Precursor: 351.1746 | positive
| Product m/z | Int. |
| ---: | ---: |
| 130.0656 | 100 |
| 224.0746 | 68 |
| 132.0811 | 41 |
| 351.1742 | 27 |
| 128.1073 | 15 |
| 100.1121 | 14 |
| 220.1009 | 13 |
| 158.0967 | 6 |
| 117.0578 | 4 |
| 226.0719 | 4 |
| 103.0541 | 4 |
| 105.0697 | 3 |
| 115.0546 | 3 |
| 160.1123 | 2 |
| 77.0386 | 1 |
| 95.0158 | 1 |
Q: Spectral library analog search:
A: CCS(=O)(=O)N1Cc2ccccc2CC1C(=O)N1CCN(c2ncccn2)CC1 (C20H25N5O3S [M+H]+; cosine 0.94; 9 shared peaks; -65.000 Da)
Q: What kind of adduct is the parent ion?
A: [M+H]+
Q: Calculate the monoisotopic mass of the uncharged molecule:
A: 350.1664
Q: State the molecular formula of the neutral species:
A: C18H26N2O3S
Q: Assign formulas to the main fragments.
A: 224.0746 C11H14NO2S+, 158.0967 C11H12N+, 132.0811 C9H10N+, 130.0656 C9H8N+, 128.1073 C7H14NO+, 117.0578 C8H7N+, 103.0541 C8H7+, 100.1121 C6H14N+
Q: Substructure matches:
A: amide, sulfonamide, benzene ring, piperidine
Q: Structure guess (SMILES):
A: CCS(=O)(=O)N1Cc2ccccc2CC1C(=O)N1CCCC(C)C1
Q: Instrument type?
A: Bruker timsTOF Pro 2
Q: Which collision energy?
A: 20/40/60 eV combined
Q: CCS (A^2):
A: 178.0
